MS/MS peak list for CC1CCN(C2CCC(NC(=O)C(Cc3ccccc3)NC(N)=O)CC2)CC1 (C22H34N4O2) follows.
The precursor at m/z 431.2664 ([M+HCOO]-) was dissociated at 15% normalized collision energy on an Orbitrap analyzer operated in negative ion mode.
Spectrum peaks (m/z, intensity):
44.9977 999
385.2608 773 C22H33N4O2-
431.2667 249
342.2548 172 C21H32N3O-
41.9980 90 CNO-
325.2289 21 C21H29N2O-
